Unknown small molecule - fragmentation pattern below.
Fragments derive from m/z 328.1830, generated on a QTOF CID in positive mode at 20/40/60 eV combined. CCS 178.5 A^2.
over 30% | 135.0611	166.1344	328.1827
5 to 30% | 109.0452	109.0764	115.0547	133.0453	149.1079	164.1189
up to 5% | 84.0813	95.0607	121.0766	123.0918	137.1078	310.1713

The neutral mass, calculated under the [M+H]+ assumption, is 328.1830 - 1.0073 = 327.1757 Da.
Formula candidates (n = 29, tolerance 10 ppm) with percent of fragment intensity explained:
C16H23F2N3O2 -0.3 ppm, 99%
C19H22FN3O +3.2 ppm, 100%
C12H19F2N9 +7.9 ppm, 99%
m/z 310.1713 fits C19H22FN3O (as C19H21FN3+) and rules out C12H19F2N9.
Taking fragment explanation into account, C19H22FN3O ranks highest (+3.2 ppm; RDBE 10).
Key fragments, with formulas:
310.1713 C19H21FN3+, loss of water (H2O)
166.1344 C9H16N3+, loss of C10H7FO
135.0611 C9H8F+, loss of C10H15N3O
133.0453 C9H6F+, loss of C10H17N3O
115.0547 C9H7+, loss of C10H16FN3O
109.0764 C6H9N2+, loss of C13H14FNO
109.0452 C7H6F+, loss of C12H17N3O; fluorobenzyl
95.0607 C5H7N2+, loss of C14H16FNO
Compound: Cc1cc(C2CCN(C(=O)C3CCc4cc(F)ccc43)CC2)[nH]n1; Formula: C19H22FN3O
